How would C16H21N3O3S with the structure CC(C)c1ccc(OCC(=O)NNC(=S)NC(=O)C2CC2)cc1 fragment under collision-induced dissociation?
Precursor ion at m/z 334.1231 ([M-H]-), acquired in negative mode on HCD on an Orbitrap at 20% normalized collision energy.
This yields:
intense, 30-100%: 334.1220 [C16H20N3O3S-] 300.1345 249.0692 [C12H13N2O2S-] 232.1081 135.0808 [C9H11O-] | moderate, 5-30%: 275.1392 207.1128 [C11H15N2O2-] 198.0334 [C7H8N3O2S-] 165.0535 141.0120 [C5H5N2OS-] 127.0506 109.0401 57.9751 [CNS-] 41.9980 [CNO-] | faint, 0-5%: 175.0756 [C11H11O2-] 84.0448 [C4H6NO-]
